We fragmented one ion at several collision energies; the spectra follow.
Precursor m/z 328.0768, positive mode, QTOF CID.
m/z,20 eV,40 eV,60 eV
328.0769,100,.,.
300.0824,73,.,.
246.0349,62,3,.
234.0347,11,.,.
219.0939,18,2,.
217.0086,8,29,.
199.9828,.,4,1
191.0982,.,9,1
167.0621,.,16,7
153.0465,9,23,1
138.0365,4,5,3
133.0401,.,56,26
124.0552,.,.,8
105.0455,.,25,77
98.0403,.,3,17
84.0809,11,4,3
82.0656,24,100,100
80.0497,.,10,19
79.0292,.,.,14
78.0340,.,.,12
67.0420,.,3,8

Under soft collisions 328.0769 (C13H15FN3O4S+) leads; under hard collisions 82.0656 (C5H8N+) leads.
1. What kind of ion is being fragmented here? [M+H-NH3]+
2. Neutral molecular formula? C13H17FN4O4S
3. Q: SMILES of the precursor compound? c1(F)ccc(NC(=O)C2CCN(S(N)(=O)=O)CC2)cc1C(N)=O
